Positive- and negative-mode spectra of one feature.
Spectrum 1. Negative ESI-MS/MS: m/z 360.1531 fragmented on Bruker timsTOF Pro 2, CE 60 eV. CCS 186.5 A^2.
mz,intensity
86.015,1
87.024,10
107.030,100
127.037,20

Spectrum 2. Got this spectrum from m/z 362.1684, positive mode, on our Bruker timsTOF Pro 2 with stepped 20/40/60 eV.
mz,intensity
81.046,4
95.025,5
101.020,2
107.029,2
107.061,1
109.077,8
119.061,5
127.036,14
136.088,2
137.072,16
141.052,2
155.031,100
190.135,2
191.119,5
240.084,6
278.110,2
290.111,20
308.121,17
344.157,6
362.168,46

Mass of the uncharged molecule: 361.1604 from 360.1531 as [M-H]-, 361.1611 from 362.1684 as [M+H]+.
Deduce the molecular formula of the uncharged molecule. C19H21F2N3O2
Top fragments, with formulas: from the [M-H]- precursor, 127.037 C7H5F2-; 107.030 C7H4F-; 87.024 C7H3-
In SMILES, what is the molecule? Cc1ccc(F)c(C(=O)NC2CCOC2c2ccnn2CC2CC2)c1F
